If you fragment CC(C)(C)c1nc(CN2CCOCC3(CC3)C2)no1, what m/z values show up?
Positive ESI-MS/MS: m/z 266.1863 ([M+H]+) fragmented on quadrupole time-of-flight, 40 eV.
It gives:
m [5-30%]: [72.0445; 72.0812; 82.0652; 83.0491; 86.0600; 94.0654; 96.0815; 98.0596; 110.0980; 112.0763; 112.1136]
s [>30%]: [140.1081]
Ion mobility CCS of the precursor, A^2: 164.2
